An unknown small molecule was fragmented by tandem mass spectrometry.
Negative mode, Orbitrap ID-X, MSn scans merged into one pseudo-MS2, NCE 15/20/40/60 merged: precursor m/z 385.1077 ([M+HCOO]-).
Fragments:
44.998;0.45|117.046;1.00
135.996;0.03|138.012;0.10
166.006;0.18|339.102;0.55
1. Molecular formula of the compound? C18H17ClN4O
2. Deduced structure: O=C(NCc1ccc(Cl)cc1)N1CC(n2cnc3ccccc32)C1
